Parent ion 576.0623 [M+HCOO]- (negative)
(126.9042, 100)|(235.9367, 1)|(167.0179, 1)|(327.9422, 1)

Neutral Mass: 531.0631
Formula: C21H21F3IN3O2
Smiles: c1(Nc2ccc(I)cc2F)c(C(=O)N2CC(O)(C3CCCCN3)C2)ccc(F)c1F
Name: Cobimetinib
Instrument: Orbitrap ID-X
Collision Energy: NCE 60
